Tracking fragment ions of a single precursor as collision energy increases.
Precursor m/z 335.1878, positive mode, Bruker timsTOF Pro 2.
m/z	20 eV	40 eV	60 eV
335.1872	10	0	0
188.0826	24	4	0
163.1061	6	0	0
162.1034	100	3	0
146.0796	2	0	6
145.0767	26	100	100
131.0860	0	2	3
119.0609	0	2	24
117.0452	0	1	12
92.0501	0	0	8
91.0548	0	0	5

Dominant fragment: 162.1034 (C9H12N3+) at low energy, 145.0767 (C9H9N2+) at high energy.
Question: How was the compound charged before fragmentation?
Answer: [M+H]+
Question: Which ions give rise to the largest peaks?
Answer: 188.0826 C10H10N3O+, 162.1034 C9H12N3+, 145.0767 C9H9N2+, 119.0609 C7H7N2+, 117.0452 C7H5N2+
Question: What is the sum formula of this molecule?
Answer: C20H22N4O
Question: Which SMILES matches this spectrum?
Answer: Cc1cccc2nc(CNC(=O)NC3CCc4ccccc4C3)cn12
